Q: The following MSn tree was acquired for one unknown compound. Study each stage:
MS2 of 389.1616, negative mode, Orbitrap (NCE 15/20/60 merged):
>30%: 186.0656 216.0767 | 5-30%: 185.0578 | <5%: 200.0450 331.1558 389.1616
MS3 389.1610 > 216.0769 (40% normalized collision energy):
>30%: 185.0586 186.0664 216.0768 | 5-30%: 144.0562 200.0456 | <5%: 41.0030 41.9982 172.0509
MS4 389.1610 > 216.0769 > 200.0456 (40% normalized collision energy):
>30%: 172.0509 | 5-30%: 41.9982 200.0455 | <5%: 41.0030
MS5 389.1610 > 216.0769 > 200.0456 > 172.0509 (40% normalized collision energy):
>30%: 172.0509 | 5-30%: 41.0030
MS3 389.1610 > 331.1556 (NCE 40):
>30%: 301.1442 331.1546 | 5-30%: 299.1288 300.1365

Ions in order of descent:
C22H21N4O3- -(C11H11NO)-> C11H10N3O2- -(CH4)-> C10H6N3O2- -(CO)-> C9H6N3O-
C22H21N4O3- -(C2H2O2)-> C20H19N4O-
adduct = [M-H]-
formula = C22H22N4O3
smiles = COCc1cc(=O)n(CC(=O)Nc2ccc3c(c2)CCC3)c(-c2ccncc2)n1
